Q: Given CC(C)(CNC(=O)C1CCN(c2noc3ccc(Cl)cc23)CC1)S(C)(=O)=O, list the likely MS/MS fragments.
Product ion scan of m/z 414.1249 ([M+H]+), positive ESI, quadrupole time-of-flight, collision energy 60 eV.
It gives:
strong (>30%): 154.0059 [C7H5ClNO+] 181.0173 [C8H6ClN2O+]
medium (5-30%): 80.0495 [C5H6N+] 82.0654 [C5H8N+] 111.0002 126.9948 152.9982 207.0329 [C10H8ClN2O+] 235.0637 [C12H12ClN2O+]
weak (<5%): 99.0000 123.9952 [C6H3ClN+] 194.0368 [C10H9ClNO+]
CCS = 188.9
